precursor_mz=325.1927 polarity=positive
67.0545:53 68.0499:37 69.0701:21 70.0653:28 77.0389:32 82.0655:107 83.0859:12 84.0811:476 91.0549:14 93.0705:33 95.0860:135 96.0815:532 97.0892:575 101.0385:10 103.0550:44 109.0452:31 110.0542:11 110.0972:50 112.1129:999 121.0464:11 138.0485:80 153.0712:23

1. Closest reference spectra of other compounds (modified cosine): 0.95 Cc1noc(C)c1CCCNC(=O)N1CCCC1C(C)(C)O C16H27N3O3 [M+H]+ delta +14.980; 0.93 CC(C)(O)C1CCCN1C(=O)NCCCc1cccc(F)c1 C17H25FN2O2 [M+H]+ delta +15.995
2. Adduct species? [M+H]+
3. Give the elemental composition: C17H25FN2O3
4. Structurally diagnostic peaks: 109.0452 = fluorobenzyl, 77.0389 = phenyl
5. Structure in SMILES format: COc1cc(CCNC(=O)N2CCCC2C(C)(C)O)ccc1F
6. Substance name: N-[2-(4-fluoro-3-methoxyphenyl)ethyl]-2-(2-hydroxypropan-2-yl)pyrrolidine-1-carboxamide
7. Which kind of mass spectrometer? Bruker timsTOF Pro 2
8. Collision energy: 60 eV
9. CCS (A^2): 170.1
